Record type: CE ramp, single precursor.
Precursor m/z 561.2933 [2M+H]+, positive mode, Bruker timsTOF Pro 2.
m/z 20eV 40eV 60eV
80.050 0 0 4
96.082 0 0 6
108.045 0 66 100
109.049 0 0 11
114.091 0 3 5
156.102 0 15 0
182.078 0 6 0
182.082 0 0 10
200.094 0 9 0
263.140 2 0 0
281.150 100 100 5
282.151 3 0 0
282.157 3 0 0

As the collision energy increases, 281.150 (C14H21N2O4+) gives way to 108.045 (C6H6NO+) as the dominant ion.
{"formula": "C14H20N2O4", "smiles": "Cn1cccc1C(=O)N(CCC(=O)O)CC1CCCO1"}
